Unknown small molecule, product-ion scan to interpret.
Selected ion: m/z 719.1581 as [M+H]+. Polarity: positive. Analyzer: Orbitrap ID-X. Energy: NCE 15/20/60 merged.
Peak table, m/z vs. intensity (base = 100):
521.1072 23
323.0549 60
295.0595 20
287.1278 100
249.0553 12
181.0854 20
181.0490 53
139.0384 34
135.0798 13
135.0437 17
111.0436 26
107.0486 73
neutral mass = 718.1534
fragments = 323.0549 C18H11O6+; 181.0490 C9H9O4+; 107.0486 C7H7O+
formula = C36H30O16
rdbe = 22
np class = Shikimates and Phenylpropanoids > Lignans
smiles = O=C(C=Cc1ccc(O)c2c1C(C(=O)OC(Cc1ccc(O)c(O)c1)C(=O)O)C(c1ccc(O)c(O)c1)O2)OC(Cc1ccc(O)c(O)c1)C(=O)O
name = Salvianolic acid B
